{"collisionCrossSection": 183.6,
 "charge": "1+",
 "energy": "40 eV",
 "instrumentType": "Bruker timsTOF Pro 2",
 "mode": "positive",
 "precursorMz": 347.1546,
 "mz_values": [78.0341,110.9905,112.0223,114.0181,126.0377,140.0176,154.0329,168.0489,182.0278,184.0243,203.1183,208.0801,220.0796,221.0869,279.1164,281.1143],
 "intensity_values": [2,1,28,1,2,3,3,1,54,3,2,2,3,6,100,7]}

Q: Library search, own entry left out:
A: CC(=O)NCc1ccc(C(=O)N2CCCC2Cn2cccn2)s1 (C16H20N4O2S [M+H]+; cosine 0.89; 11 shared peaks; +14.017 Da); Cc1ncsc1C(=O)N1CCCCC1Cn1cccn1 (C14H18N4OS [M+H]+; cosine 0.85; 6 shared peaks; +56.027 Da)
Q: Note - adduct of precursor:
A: [M+H]+
Q: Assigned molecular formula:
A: C17H22N4O2S
Q: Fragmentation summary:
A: 279.1164 C14H19N2O2S+; 221.0869 C10H13N4S+; 220.0796 C12H14NOS+; 182.0278 C8H8NO2S+; 112.0223 C5H6NS+
Q: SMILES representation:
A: CC(=O)NCc1ccc(C(=O)N2CCCCC2Cn2cccn2)s1
